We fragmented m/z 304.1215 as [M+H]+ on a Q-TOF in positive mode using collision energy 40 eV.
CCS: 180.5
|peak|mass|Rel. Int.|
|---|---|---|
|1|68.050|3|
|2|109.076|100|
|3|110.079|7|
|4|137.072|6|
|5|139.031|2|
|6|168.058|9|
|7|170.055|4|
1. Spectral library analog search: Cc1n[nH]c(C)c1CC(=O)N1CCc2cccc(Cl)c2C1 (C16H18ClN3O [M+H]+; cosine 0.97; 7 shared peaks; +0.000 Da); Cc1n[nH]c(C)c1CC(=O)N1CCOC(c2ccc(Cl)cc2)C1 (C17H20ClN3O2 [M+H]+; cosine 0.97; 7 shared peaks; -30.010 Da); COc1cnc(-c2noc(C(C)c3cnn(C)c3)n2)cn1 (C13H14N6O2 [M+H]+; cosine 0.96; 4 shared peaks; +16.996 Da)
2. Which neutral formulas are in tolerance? C16H18ClN3O (+1.3 ppm), C9H20F2N3O4P (-5.7 ppm), C9H14F5N5O (+7.8 ppm); 39 CHNOPSFCl formulas within 10 ppm
3. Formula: C16H18ClN3O
4. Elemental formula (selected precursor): C16H19ClN3O+
5. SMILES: Cc1n[nH]c(C)c1CC(=O)N1CCc2cc(Cl)ccc2C1
